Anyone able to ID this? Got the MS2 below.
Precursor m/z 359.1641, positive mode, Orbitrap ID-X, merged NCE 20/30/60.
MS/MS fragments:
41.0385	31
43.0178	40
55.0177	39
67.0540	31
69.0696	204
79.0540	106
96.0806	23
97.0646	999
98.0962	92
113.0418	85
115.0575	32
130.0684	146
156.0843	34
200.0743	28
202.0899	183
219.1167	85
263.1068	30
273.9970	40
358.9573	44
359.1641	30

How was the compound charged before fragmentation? [M+H]+
Which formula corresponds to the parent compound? C16H26N2O5S
Exam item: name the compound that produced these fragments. Cilastatin
Canonical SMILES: CC1(C)CC1C(=O)NC(=CCCCCSCC(N)C(=O)O)C(=O)O
